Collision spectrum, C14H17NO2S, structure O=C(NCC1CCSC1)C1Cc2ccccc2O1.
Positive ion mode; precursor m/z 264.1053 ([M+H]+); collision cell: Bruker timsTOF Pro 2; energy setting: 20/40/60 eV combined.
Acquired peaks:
65.0390|0.04 / 67.0547|0.02 / 91.0545|1.00 / 101.0423|0.51 / 118.0689|0.14 / 119.0496|0.64 / 236.1112|0.02 / 264.1062|0.32
CCS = 159.8
